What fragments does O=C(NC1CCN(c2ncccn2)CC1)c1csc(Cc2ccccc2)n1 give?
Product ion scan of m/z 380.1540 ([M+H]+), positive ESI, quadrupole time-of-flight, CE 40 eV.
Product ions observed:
S (above 30% of base peak): 108.0561 [C5H6N3+] 134.0717 [C7H8N3+] 162.1031 [C9H12N3+] | M (5-30%): 202.0325 [C11H8NOS+] | W (below 5%): 79.0295 [C4H3N2+] 96.0559 [C4H6N3+] 147.0800 160.0875 [C9H10N3+]
CCS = 195.5
